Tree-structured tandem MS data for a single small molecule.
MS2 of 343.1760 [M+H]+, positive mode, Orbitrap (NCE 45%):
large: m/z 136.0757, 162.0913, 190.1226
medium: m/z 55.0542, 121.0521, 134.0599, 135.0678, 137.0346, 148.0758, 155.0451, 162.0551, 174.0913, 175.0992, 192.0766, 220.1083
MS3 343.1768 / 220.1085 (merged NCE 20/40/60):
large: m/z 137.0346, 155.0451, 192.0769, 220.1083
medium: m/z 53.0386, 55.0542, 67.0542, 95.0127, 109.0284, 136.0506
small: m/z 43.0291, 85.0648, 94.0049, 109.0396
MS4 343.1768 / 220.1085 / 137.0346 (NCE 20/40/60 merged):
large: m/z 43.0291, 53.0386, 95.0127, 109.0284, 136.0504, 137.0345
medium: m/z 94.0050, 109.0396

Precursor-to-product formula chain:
C18H23N4O3+, minus C7H9NO gives C11H14N3O2+, minus C5H9N gives C6H5N2O2+
FORMULA	C18H22N4O3
SMILES	COc1ccccc1N1CCC(NC(=O)c2ccc(=O)n(C)n2)CC1
